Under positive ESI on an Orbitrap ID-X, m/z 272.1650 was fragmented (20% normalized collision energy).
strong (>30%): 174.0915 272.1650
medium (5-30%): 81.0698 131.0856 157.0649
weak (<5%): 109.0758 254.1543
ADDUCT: [M+H]+
NEUTRAL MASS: 271.1572
FORMULA: C17H21NO2
SMILES: O=C(NC1CCC(O)CC1)c1ccc2c(c1)CCC=C2
